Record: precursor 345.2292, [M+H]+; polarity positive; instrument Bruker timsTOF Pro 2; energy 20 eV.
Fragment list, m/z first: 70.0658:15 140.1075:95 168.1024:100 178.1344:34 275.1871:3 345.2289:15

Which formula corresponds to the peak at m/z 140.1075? C8H14NO+. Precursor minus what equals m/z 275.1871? C4H6O. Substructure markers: 70.0658 = pyrrolinium (proline/pyrrolidine immonium). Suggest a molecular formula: C19H28N4O2. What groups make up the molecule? amide; piperidine; pyrrolidine; pyrimidine. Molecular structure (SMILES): CCCC(=O)N1CCCC1C(=O)N1CCC(c2nccc(C)n2)CC1.
